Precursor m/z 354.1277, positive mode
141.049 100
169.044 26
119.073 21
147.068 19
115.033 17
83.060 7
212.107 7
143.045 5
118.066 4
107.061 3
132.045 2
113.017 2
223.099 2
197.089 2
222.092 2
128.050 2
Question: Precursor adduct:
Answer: [M+H]+
Question: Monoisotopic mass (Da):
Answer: 353.1198
Question: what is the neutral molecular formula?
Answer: C19H19N3O2S
Question: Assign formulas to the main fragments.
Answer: 212.107 C14H14NO+; 169.044 C7H9N2OS+; 147.068 C9H9NO+; 141.049 C6H9N2S+; 119.073 C8H9N+; 118.066 C8H8N+; 115.033 C4H7N2S+; 83.060 C4H7N2+
Question: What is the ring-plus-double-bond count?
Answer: 12
Question: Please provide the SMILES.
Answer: CC(Sc1nccn1C)C(=O)Nc1ccc(Oc2ccccc2)cc1
Question: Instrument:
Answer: Bruker timsTOF Pro 2
Question: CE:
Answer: 40 eV
Question: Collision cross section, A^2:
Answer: 194.0
